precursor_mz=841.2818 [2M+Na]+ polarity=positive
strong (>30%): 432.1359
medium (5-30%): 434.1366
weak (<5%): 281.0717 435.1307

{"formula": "C22H23N3O3S", "rdbe": "13", "groups": "amide; methoxy; benzene ring; pyrrolidine; thiazole", "smiles": "COc1ccccc1C(=O)NCCC(=O)N1CCCC1c1nc2ccccc2s1", "instrument": "Bruker timsTOF Pro 2", "collision_energy": "60 eV", "ccs": "273.5"}
